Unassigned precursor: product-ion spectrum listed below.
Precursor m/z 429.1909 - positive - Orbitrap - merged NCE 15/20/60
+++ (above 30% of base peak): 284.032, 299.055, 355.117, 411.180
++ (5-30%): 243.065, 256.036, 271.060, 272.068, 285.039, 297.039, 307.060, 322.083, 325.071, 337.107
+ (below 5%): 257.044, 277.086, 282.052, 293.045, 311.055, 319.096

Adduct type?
[M+H]+
Formula, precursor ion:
C24H29O7+
Assigned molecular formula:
C24H28O7
Rings/DBs:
11
Molecule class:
1-benzopyrans
SMILES:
COc1c(O)cc2oc3cc(O)c(CC=C(C)C)c(O)c3c(=O)c2c1CCC(C)(C)O
What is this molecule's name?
Garcinone d
